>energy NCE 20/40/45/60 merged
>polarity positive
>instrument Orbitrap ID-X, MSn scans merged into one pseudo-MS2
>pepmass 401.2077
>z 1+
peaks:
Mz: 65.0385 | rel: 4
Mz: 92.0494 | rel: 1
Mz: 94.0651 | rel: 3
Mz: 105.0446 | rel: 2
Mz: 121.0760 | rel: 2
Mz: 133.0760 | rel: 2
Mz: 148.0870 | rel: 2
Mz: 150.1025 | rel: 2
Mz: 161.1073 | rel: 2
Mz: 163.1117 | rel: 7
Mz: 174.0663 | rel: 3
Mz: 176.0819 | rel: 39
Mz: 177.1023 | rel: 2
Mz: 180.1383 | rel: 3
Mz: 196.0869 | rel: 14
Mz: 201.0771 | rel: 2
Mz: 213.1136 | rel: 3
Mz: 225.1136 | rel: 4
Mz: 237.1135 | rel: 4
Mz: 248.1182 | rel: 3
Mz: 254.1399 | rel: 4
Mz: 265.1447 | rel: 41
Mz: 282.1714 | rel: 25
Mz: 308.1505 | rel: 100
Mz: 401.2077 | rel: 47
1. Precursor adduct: [M+H]+
2. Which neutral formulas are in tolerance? C23H32N2S2 (-0.7 ppm), C16H34Cl2N4O3 (-0.9 ppm), C23H24N6O (-1.8 ppm), C18H35F2O3PS (-2.1 ppm); 43 CHNOPSFCl formulas within 5 ppm
3. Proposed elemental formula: C23H24N6O
4. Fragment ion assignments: 308.1505 C17H18N5O+; 282.1714 C16H20N5+; 265.1447 C16H17N4+; 254.1399 C14H16N5+; 237.1135 C14H13N4+; 225.1136 C13H13N4+; 196.0869 C12H10N3+; 176.0819 C9H10N3O+
5. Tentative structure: O=C(Nc1ccccc1)N1CCC(Nc2nc(-c3cccnc3)nc3c2CCC3)C1
